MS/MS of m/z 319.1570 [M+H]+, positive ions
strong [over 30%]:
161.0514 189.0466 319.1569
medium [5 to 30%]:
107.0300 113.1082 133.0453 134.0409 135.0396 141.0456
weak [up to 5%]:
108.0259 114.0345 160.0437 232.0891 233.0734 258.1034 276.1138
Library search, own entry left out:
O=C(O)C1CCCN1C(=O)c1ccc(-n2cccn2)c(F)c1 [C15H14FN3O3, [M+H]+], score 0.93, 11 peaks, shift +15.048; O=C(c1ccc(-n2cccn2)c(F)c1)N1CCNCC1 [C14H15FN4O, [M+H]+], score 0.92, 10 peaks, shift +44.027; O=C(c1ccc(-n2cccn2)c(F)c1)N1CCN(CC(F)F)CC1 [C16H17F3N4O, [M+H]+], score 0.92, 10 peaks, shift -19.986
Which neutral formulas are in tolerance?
C16H19FN4O2 (+1.6 ppm), C10H24ClFN4O4 (+8.5 ppm), C11H17F3N8 (-9.8 ppm); 37 CHNOPSFCl formulas within 10 ppm
Suggest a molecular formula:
C16H19FN4O2
Q: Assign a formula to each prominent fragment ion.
189.0466 C10H6FN2O+; 161.0514 C9H6FN2+; 134.0409 C8H5FN+; 113.1082 C6H13N2+; 107.0300 C7H4F+
Propose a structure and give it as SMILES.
O=C(c1ccc(-n2cccn2)c(F)c1)N1CCN(CCO)CC1
Instrument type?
Bruker timsTOF Pro 2
CE:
20/40/60 eV combined
CCS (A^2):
182.5
